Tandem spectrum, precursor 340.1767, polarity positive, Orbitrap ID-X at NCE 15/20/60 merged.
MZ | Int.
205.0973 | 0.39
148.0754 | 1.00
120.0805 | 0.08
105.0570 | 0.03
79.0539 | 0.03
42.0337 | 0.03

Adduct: [M+H]+
Neutral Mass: 339.1695
Fragments: 148.0754 C9H10NO+, 120.0805 C8H10N+, 42.0337 C2H4N+
Formula: C18H21N5O2
Rdbe: 11
Groups: amide; aniline nitrogen; benzene ring
Smiles: CCn1cccc1-c1noc(CNC(=O)c2ccc(N(C)C)cc2)n1
Name: 4-(dimethylamino)-N-((3-(1-ethyl-1H-pyrrol-2-yl)-1,2,4-oxadiazol-5-yl)methyl)benzamide
